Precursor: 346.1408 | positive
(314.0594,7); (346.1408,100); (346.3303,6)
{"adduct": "[M+Na]+", "formula": "C20H21NO3", "instrument": "Orbitrap ID-X", "collision_energy": "20% (normalized)"}
